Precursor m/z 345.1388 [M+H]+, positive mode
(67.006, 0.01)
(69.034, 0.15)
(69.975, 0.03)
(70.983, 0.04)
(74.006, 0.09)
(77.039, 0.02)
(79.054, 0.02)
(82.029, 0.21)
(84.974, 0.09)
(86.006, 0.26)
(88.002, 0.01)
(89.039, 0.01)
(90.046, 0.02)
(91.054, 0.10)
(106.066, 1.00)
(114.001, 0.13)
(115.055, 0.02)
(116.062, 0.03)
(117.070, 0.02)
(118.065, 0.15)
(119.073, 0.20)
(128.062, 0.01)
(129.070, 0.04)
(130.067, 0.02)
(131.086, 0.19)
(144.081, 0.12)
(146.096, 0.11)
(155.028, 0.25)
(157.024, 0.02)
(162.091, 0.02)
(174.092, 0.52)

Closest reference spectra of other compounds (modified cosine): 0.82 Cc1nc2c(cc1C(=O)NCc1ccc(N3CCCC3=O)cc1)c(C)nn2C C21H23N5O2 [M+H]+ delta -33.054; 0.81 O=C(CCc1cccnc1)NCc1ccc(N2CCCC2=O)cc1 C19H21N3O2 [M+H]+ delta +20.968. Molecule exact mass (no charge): 344.1307. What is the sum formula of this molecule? C17H20N4O2S. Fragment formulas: 174.092 C11H12NO+, 155.028 C6H7N2OS+, 106.066 C7H8N+. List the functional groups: amide; lactam; benzene ring. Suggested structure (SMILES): O=C(NCc1ccc(N2CCCC2=O)cc1)c1c(C)nsc1NC. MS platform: Bruker timsTOF Pro 2. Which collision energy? 60 eV. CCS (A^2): 176.0.
